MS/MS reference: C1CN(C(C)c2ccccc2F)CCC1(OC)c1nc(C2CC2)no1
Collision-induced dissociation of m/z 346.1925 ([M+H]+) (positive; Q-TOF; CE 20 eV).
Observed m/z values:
idx ProductMz Intensity assignment
1 123.0610 0.38 C8H8F+
2 190.0984 0.02
3 192.1139 0.42
4 224.1399 0.35 C11H18N3O2+
5 314.1679 0.03 C18H21FN3O+
6 346.1932 1.00 C19H25FN3O2+
Collision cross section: 185.3
